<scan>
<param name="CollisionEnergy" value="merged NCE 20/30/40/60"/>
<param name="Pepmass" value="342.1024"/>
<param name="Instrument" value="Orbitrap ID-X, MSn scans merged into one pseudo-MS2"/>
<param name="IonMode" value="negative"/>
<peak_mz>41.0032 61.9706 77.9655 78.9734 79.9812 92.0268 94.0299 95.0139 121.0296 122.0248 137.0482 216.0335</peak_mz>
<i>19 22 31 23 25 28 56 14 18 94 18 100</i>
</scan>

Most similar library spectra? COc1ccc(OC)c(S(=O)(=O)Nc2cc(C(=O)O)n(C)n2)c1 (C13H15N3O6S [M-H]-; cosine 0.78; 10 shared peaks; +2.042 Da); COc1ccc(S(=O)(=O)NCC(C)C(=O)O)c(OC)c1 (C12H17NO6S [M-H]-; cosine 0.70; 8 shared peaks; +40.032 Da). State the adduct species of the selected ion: [M-H]-. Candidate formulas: C15H21NO6S (+2.1 ppm), C16H14F5N3 (-3.2 ppm), C8H16ClF2N9O2 (+3.9 ppm), C10H22ClN5O4S (+4.6 ppm); 32 CHNOPSFCl formulas within 5 ppm. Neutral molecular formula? C15H21NO6S. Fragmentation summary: 216.0335 C8H10NO4S-; 94.0299 C5H4NO-; 77.9655 NO2S-. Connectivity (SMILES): COc1ccc(OC)c(S(=O)(=O)NC2(CC(=O)O)CCCC2)c1.
